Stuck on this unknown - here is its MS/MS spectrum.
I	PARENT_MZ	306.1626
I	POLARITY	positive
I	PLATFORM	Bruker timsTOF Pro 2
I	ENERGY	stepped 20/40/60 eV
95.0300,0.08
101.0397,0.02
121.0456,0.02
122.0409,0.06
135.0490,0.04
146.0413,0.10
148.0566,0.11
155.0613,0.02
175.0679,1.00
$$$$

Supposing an [M+H]+ ion, M works out to 306.1626 - 1.0073 = 305.1553 Da.
Only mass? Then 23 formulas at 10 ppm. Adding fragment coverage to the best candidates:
C7H22F2N7O2P +4.1 ppm, 90%
C16H20FN3O2 +4.5 ppm, 100%
C9H17F2N9O +9.5 ppm, 84%
Looks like C16H20FN3O2 is the answer: fragments fit, +4.5 ppm, RDBE 8.
Peak-by-peak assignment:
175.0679 C10H8FN2+, loss of C6H13NO2
146.0413 C9H5FN+, loss of C7H16N2O2
95.0300 C6H4F+, loss of C10H17N3O2
The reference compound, OC1(CNCc2cnn(-c3ccc(F)cc3)c2)CCOCC1, has the formula C16H20FN3O2.
